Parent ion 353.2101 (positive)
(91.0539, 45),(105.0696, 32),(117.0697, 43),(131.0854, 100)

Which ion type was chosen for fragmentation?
[M+H-2H2O]+
Chemical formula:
C23H32O5
Top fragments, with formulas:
131.0854 C10H11+, 117.0697 C9H9+, 105.0696 C8H9+, 91.0539 C7H7+
Which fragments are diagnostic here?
91.0539 = benzyl/tropylium
Q: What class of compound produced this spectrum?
Fatty Acyls
Can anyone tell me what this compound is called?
Bimatoprost Acid
Annotated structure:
O=C(O)CCCC=CCC1C(O)CC(O)C1C=CC(O)CCc1ccccc1
Which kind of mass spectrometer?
Orbitrap ID-X
Energy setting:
NCE 30%
